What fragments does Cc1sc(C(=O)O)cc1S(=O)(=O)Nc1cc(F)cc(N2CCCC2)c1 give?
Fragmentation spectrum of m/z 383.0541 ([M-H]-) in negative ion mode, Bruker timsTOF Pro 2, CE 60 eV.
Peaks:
179.0994 100 C10H12FN2-
96.0037 32 C5H4S-
179.1065 15
149.0542 6
149.0506 5 C8H6FN2-
96.0079 5
97.0126 5
63.9610 4 O2S-
117.0449 3 C7H5N2-
82.9981 2
151.0666 2 C8H8FN2-
CCS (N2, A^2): 184.5
